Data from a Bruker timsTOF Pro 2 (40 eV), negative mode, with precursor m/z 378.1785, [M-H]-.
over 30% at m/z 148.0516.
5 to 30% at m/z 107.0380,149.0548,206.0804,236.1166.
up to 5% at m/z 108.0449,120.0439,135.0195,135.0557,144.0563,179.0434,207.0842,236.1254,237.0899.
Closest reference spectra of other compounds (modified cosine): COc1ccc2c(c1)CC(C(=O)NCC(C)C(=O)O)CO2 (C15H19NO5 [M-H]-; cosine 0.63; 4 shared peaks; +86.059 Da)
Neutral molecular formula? C17H25N5O5
Compound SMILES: C(=O)(NCC)NC(=O)Cn1nc2c(cc1=O)CN(C(=O)OC(C)(C)C)CC2
